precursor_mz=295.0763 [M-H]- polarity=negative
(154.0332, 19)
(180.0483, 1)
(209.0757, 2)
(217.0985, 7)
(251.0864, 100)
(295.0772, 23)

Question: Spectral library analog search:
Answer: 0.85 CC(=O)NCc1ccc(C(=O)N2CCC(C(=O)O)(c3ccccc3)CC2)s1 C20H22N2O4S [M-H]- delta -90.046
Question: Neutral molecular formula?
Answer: C13H16N2O4S
Question: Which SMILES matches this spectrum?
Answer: CC(=O)NCc1ccc(C(=O)N2CCCC2C(=O)O)s1
Question: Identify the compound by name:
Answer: (2R)-1-[5-(acetamidomethyl)thiophene-2-carbonyl]pyrrolidine-2-carboxylic acid
Question: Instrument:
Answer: Bruker timsTOF Pro 2
Question: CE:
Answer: 20 eV
Question: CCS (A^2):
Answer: 165.4
